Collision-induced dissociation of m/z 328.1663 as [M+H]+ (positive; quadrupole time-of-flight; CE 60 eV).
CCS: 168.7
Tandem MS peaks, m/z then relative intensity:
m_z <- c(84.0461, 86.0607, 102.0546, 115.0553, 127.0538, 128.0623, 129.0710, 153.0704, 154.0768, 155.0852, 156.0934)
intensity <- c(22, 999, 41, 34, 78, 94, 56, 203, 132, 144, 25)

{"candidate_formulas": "C18H21N3O3 (+2.2 ppm), C15H25ClF3NO (+4.1 ppm), C13H30ClN3S2 (+6.3 ppm), C15H25N3O3S (-8.1 ppm); 36 CHNOPSFCl formulas within 10 ppm", "formula": "C18H21N3O3", "fragments": "155.0852 C12H11+; 153.0704 C12H9+; 86.0607 C4H8NO+", "rdbe": "10", "smiles": "c1ccc2cccc(CCNC(=O)N3CCOC(C(N)=O)C3)c2c1", "name": "N4-[2-(naphthalen-1-yl)ethyl]morpholine-2,4-dicarboxamide"}
